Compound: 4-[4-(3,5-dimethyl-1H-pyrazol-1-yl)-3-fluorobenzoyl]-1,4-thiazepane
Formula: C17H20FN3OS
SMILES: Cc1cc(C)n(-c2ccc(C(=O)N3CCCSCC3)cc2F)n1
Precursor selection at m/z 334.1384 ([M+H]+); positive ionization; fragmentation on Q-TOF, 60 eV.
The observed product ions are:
246.104 9
217.077 19
204.105 7
190.091 100
189.083 33
188.076 11
177.049 8
176.051 9
174.060 11
169.076 16
162.071 13
150.059 16
148.056 80
147.049 22
146.053 9
135.048 10
128.050 22
121.045 17
115.055 8
101.039 22
Collision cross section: 184.8
